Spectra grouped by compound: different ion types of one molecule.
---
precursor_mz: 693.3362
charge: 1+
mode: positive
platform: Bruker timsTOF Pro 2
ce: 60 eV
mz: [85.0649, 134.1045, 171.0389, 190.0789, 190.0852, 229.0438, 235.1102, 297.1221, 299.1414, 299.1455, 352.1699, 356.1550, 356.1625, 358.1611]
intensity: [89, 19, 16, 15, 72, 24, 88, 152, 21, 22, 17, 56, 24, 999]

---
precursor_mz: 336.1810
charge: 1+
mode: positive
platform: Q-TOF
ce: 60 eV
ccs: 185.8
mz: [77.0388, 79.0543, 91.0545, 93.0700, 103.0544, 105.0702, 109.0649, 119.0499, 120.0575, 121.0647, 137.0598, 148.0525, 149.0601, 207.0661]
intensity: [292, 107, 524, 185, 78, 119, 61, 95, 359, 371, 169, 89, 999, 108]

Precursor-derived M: 335.1735 from 693.3362 as [2M+Na]+; 335.1737 from 336.1810 as [M+H]+.
- Formula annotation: C18H25NO5
- Exercise: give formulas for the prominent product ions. from the [2M+Na]+ precursor, 358.1611 C18H25NNaO5+; 235.1102 C15H16NaO+; 190.0852 C11H12NO2+; 85.0649 C5H9O+
- Enter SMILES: C(=O)(O)COc1c(C)cc(C(=O)NC2CCCCC2OC)cc1C
